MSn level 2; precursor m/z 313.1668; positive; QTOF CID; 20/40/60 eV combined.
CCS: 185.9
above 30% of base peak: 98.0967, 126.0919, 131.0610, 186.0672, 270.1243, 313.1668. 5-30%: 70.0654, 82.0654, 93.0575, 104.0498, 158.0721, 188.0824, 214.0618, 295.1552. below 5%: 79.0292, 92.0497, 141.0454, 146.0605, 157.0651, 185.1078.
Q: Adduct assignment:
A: [M+H]+
Q: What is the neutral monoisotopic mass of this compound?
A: 312.1586
Q: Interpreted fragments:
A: 270.1243 C15H16N3O2+, 214.0618 C11H8N3O2+, 186.0672 C10H8N3O+, 158.0721 C9H8N3+, 126.0919 C7H12NO+, 104.0498 C7H6N+, 98.0967 C6H12N+, 93.0575 C6H7N+
Q: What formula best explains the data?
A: C17H20N4O2
Q: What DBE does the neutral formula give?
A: 10
Q: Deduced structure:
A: n1ccnc(Oc2ccc(NC(=O)C3CCCNC3C)cc2)c1
Q: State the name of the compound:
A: 2-methyl-N-[4-(pyrazin-2-yloxy)phenyl]piperidine-3-carboxamide
